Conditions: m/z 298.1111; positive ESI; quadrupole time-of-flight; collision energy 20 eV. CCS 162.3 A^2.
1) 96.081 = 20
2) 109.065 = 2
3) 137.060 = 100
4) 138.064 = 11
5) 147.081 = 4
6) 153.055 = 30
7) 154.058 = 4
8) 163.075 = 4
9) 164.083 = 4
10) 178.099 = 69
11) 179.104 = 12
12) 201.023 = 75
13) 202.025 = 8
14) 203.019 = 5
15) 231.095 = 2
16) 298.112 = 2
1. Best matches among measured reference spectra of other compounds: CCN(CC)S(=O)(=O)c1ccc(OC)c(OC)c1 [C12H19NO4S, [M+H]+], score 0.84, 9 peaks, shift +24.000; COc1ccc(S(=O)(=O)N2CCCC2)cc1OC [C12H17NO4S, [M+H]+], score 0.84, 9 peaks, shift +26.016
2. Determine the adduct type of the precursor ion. [M+H]+
3. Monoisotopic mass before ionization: 297.1035
4. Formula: C14H19NO4S
5. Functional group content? methoxy; sulfonamide; benzene ring
6. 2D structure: O=S(=O)(c1ccc(OC)c(OC)c1)N(CC=C)CC=C
